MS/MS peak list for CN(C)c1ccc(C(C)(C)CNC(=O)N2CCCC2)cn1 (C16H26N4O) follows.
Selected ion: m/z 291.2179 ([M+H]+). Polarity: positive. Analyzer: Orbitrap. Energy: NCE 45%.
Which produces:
55.054 25
72.081 19
98.060 100
123.092 21
133.089 5
135.092 18
149.107 14
162.115 11
163.123 3
164.131 29
177.139 82
220.145 93
